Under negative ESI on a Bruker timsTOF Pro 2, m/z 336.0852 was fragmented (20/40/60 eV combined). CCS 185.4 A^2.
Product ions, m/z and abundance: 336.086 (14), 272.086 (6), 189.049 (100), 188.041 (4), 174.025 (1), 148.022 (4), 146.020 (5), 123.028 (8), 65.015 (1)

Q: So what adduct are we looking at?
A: [M-H]-
Q: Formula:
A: C15H19N3O2S2
Q: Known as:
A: 3-(1-methanesulfinylpropan-2-yl)-1-(4-methyl-5-phenyl-1,3-thiazol-2-yl)urea
Q: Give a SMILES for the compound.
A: Cc1nc(NC(=O)NC(C)CS(C)=O)sc1-c1ccccc1
